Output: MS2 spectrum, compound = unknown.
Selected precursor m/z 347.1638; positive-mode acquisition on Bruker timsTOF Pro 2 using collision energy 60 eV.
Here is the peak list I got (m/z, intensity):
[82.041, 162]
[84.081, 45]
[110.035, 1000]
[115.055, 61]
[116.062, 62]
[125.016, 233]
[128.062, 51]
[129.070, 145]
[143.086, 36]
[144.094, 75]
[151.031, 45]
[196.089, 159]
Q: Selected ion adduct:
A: [M+H]+
Q: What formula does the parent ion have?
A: C18H24ClN4O+
Q: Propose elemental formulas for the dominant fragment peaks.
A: 196.089 C11H15ClN+, 144.094 C11H12+, 129.070 C10H9+, 125.016 C7H6Cl+, 116.062 C9H8+, 115.055 C9H7+, 110.035 C4H4N3O+, 82.041 C3H4N3+
Q: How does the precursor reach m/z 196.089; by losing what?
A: C7H9N3O
Q: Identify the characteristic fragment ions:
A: 125.016 = chlorobenzyl; 84.081 = tetrahydropyridinium (piperidine type)
Q: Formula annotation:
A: C18H23ClN4O
Q: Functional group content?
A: urea; benzene ring; piperidine; pyrazole; aryl chloride
Q: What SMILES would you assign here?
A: CC(C)n1ccc(NC(=O)N2CCC(c3cccc(Cl)c3)CC2)n1
